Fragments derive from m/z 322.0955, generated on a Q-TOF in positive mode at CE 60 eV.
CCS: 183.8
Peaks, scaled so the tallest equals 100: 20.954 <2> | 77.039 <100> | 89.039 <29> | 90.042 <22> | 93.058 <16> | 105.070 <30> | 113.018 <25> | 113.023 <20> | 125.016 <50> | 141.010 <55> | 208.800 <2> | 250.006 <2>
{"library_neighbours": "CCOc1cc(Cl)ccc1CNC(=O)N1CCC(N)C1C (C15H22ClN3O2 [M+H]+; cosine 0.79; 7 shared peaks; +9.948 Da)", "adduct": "[M+H]+", "neutral_mass": "321.0880", "candidate_formulas": "C15H16ClN3O3 (+0.6 ppm), C9H19F3N3O2PS (-1.7 ppm), C13H20FNO3S2 (+4.2 ppm), C10H16ClF4N3O2 (+4.7 ppm), C15H19Cl2F2N (+6.1 ppm); 66 CHNOPSFCl formulas within 10 ppm", "formula": "C15H16ClN3O3", "precursor_ion": "C15H17ClN3O3+", "smiles": "c1cc(=O)n(C)nc1C(=O)NCc1ccc(Cl)cc1OCC", "name": "N-[(4-chloro-2-ethoxyphenyl)methyl]-1-methyl-6-oxo-1,6-dihydropyridazine-3-carboxamide"}
